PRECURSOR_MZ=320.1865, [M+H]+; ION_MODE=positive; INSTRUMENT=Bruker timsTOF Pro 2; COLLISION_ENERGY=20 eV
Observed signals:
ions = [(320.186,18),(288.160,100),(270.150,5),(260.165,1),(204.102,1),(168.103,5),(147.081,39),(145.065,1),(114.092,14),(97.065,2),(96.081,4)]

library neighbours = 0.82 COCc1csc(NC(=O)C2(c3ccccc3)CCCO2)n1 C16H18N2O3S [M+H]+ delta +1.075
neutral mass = 319.1784
formula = C18H25NO4
smiles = C(O)C1(OC)CCN(C(=O)C2CCc3cc(C)ccc3O2)CC1
